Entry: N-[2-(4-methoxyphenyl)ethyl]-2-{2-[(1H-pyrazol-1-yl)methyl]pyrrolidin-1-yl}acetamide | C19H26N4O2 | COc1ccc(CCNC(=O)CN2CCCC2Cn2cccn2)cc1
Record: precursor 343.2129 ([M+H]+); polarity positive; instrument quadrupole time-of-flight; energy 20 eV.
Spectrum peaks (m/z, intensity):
+++ (above 30% of base peak) at m/z 343.213 [C19H27N4O2+], 275.176 [C16H23N2O2+], 164.119 [C9H14N3+].
++ (5-30%) at m/z 96.081 [C6H10N+].
CCS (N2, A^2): 177.7
